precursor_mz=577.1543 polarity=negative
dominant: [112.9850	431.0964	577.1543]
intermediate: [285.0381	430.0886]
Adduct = [M-H]-
Formula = C27H30O14
Precursor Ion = C27H29O14-
Fragments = 431.0964 C21H19O10-, 430.0886 C21H18O10-, 285.0381 C15H9O6-
Class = Flavonoids / Flavonoid glycosides
Np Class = Shikimates and Phenylpropanoids / Flavonoids / Flavonols
Smiles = CC1OC(Oc2cc(O)c3c(=O)c(OC4OC(C)C(O)C(O)C4O)c(-c4ccc(O)cc4)oc3c2)C(O)C(O)C1O
Name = Kaempferitrin
Reported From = Arabidopsis thaliana, Chenopodiastrum murale and others
Instrument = Orbitrap ID-X
Collision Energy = NCE 20%
